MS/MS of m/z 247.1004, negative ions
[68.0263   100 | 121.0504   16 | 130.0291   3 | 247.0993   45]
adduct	[M-H]-
formula	C12H13FN4O
name	N-[(2-fluorophenyl)methyl]-2-(1H-1,2,4-triazol-1-yl)propanamide
smiles	CC(C(=O)NCc1ccccc1F)n1cncn1
instrument	Bruker timsTOF Pro 2
collision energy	20 eV
ccs	155.1
